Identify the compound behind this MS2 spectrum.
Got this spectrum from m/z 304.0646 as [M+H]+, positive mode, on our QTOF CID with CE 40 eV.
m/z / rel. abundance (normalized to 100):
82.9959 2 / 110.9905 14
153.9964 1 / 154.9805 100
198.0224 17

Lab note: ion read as [M+H]+, so M = 304.0646 - 1.0073 = 303.0573 Da.
Taking C15H13NO4S from the 51 candidates at 10 ppm (+2.6 ppm error, RDBE 10).
What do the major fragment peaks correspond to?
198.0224 C8H8NO3S+, loss of C7H6O
154.9805 C6H3O3S+, loss of C9H11NO
110.9905 C5H3OS+, loss of C10H11NO3
For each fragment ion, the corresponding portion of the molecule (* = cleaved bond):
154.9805 *C(=O)c1ccc(C(=O)O)s1
Structure: C1CN(C(=O)c2ccc(C(=O)O)s2)Cc2ccccc2O1 (C15H13NO4S).
